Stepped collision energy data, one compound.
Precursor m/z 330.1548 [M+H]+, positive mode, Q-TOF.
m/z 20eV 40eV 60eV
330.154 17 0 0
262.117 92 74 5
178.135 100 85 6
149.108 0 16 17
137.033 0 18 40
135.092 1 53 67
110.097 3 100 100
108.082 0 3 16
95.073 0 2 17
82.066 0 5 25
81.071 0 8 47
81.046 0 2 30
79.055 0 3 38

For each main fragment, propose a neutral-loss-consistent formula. 262.117 C11H15F3N3O+; 137.033 C4H4F3N2+; 110.097 C7H12N+; 82.066 C5H8N+; 81.071 C6H9+
What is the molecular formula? C14H18F3N5O
Any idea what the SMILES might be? FC(F)(F)Cc1noc(CN2CCC(Cn3cccn3)CC2)n1
